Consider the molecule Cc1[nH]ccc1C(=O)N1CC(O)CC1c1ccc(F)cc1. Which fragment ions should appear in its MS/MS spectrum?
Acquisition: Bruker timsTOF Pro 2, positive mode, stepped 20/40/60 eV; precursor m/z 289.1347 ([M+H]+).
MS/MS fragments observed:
strong (>30%): 108.0447
medium (5-30%): 80.0497 147.0606 289.1354
weak (<5%): 123.0607
